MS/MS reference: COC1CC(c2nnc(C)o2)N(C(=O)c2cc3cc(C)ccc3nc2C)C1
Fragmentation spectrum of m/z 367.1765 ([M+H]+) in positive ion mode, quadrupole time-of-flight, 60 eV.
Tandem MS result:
strong (>30%): 129.071 156.081 [C11H10N+]
medium (5-30%): 115.055 116.052 127.055 [C10H7+] 128.063 141.058 [C10H7N+] 154.066 [C11H8N+] 183.092 [C12H11N2+] 184.078 [C12H10NO+] 197.108 [C13H13N2+]
